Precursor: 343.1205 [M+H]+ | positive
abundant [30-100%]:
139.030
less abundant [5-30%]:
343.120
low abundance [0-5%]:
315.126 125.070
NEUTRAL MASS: 342.1135
CANDIDATE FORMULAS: C19H19ClN2O2 (-0.8 ppm), C12H18F4N4OS (-1.5 ppm), C10H23N4O5PS (+1.6 ppm), C15H20FN2O4P (-3.6 ppm), C11H16FN8O2P (+4.2 ppm); 36 CHNOPSFCl formulas within 5 ppm
FORMULA: C19H19ClN2O2
FRAGMENTS: 315.126 C18H20ClN2O+, 139.030 C8H8Cl+
NEUTRAL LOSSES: CO (carbon monoxide) to 315.126
SMILES: Cc1ccc(N2C(=O)CC(NCCc3ccc(Cl)cc3)C2=O)cc1
NAME: 3-{[2-(4-chlorophenyl)ethyl]amino}-1-(4-methylphenyl)pyrrolidine-2,5-dione
INSTRUMENT: Orbitrap ID-X
COLLISION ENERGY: NCE 20%
